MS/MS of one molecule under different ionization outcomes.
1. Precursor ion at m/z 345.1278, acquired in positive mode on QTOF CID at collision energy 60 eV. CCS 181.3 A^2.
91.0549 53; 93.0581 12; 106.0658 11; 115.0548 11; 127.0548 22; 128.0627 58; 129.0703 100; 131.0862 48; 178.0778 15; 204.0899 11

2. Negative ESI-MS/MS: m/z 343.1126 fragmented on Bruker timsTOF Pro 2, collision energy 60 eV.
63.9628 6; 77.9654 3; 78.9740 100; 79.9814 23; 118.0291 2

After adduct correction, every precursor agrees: 344.1205 from 345.1278 as [M+H]+; 344.1199 from 343.1126 as [M-H]-.
Predicted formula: C18H20N2O3S
Interpreted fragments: from the [M+H]+ precursor, 131.0862 C10H11+, 129.0703 C10H9+, 128.0627 C10H8+, 127.0548 C10H7+, 91.0549 C7H7+
Resolved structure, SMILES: NS(=O)(=O)Cc1cccc(NC(=O)C2CCCc3ccccc32)c1
